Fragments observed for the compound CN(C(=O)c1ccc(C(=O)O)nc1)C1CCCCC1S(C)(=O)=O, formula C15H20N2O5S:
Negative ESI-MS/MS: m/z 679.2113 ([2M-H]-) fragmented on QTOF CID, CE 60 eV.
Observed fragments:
s above 30% of base peak: 339.102 [C15H19N2O5S-] 295.112 [C14H19N2O3S-] 135.057 [C7H7N2O-] 78.986 [CH3O2S-]. m 5-30%: 216.070 [C9H14NO3S-] 215.119 [C13H15N2O-] 78.034 [C5H4N-] 63.963 [O2S-]. w below 5%: 122.026 [C6H4NO2-].
CCS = 240.7
